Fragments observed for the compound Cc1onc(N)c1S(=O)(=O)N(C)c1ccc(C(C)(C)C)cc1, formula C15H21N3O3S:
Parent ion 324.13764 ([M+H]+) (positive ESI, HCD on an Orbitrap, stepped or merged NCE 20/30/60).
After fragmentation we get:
m/z;Rel. Int.;ion
55.02882;5;C2H3N2+
61.01043;6;
120.08001;4;
132.08055;21;
147.10422;12;C10H13N+
148.11183;100;C10H14N+
162.12736;15;C11H16N+
163.01704;5;C4H7N2O3S+
163.13507;41;C11H17N+
164.14285;10;C11H18N+
210.09393;7;C11H16NOS+
217.15698;4;
231.14899;9;
324.13753;50;C15H22N3O3S+
